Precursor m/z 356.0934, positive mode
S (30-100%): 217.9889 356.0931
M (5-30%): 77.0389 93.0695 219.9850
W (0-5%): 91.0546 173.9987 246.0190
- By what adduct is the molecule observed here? [M+Na]+
- Calculate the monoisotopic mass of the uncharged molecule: 333.1035
- Formulas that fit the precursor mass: C17H19NO4S (+2.1 ppm), C12H17ClF5N3 (+3.2 ppm), C11H19ClF3N3O3 (-7.6 ppm), C11H24ClNO6S (+8.7 ppm), C14H15N5O5 (-9.4 ppm); 68 CHNOPSFCl formulas within 10 ppm
- Which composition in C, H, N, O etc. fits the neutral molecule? C17H19NO4S
- Which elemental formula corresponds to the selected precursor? C17H19NNaO4S+
- Molecular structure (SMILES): c1ccoc1-c1nc(C(=O)OC2CC(OCC)C23CCC3)cs1
- MS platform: Bruker timsTOF Pro 2
- Collision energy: 20/40/60 eV combined
- CCS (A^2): 175.5
